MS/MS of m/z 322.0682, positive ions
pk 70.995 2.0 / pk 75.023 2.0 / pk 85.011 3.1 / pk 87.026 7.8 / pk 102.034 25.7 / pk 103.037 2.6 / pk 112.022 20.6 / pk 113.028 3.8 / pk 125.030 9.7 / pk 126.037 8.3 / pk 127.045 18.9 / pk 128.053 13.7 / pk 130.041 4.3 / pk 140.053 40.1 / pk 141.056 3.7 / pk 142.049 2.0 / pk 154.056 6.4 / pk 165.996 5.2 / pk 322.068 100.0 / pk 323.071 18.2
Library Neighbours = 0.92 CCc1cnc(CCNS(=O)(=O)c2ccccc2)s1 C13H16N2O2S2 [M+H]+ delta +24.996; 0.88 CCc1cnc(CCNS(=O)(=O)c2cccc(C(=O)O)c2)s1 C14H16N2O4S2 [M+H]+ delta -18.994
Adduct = [M+H]+
Neutral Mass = 321.0606
Formula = C14H15N3O2S2
Fragments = 140.053 C7H10NS+; 112.022 C5H6NS+; 102.034 C7H4N+
Groups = nitrile, sulfonamide, benzene ring, thiazole
Smiles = CCc1cnc(CCNS(=O)(=O)c2cccc(C#N)c2)s1
Instrument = Bruker timsTOF Pro 2
Collision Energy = stepped 20/40/60 eV
Ccs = 176.6
